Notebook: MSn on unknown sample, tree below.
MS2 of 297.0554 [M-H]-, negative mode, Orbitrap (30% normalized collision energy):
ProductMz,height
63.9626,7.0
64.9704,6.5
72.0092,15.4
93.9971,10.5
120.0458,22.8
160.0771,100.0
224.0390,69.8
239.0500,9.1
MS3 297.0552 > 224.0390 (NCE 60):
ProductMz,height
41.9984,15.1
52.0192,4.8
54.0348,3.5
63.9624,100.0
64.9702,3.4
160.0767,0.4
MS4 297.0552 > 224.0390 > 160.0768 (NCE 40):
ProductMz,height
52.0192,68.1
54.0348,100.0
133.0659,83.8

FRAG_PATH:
C12H13N2O5S- -(C2H3NO2)-> C10H10NO3S- -(O2S)-> C10H10NO-
Formula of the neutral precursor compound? C12H14N2O5S. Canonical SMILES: O=C(O)CNS(=O)(=O)C1CN(C(=O)c2ccccc2)C1.
